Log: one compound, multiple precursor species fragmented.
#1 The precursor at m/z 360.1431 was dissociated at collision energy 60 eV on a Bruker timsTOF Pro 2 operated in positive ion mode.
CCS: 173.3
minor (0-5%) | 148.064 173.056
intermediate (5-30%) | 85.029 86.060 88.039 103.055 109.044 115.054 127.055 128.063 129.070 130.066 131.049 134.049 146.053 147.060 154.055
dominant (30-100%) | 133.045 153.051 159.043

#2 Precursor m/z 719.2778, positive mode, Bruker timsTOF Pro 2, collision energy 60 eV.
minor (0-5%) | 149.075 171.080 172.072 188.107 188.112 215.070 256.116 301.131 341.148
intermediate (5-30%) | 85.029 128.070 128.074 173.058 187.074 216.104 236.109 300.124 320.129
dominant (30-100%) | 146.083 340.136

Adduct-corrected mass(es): 359.1358 from 360.1431 as [M+H]+; 359.1353 from 719.2778 as [2M+H]+.
Question: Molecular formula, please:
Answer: C17H20F3NO4
Question: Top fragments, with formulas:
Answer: from the [M+H]+ precursor, 159.043 C8H6F3+, 153.051 C9H7F2+, 147.060 C10H8F+, 129.070 C10H9+, 85.029 C4H5O2+
Question: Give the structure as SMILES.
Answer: C1COC(CC(=O)O)CN1C(=O)CC(C)c1ccccc1C(F)(F)F
